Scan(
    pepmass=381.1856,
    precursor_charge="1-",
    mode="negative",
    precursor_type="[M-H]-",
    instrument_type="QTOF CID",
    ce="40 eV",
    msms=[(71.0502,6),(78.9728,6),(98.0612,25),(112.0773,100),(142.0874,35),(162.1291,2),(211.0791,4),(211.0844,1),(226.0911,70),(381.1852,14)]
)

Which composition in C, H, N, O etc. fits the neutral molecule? C19H30N2O4S. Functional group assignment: amide; sulfonamide; benzene ring. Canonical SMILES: Cc1c(C)c(C)c(S(=O)(=O)NCCC(=O)NC2CCOC2C)c(C)c1C.
